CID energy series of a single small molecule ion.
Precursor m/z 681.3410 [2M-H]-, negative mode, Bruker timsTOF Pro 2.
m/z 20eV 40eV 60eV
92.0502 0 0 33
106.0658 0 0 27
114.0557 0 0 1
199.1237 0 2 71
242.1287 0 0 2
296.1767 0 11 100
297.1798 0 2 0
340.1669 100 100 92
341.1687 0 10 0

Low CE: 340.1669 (C19H22N3O3-) most intense. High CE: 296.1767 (C18H22N3O-) most intense.
{"fragments": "340.1669 C19H22N3O3-, 296.1767 C18H22N3O-, 199.1237 C13H15N2-, 92.0502 C6H6N-", "formula": "C19H23N3O3", "smiles": "Cc1ccc(-n2ncc(C(=O)N3CCC(C(=O)O)C3)c2C(C)C)cc1"}
